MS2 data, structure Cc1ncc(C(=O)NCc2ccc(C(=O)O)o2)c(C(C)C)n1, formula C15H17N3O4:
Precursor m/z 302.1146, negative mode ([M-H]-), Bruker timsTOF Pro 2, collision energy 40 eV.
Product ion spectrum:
BIG PEAKS, above 30% of base peak	96.045 [C5H6NO-] / 135.092 [C8H11N2-] / 178.097 [C9H12N3O-] / 214.064 [C11H8N3O2-]
MID-SIZE PEAKS, 5-30%	122.025 [C6H4NO2-] / 174.103 [C10H12N3-]
SMALL PEAKS, below 5%	200.047 [C10H6N3O2-] / 200.056 / 243.098
CCS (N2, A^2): 190.1
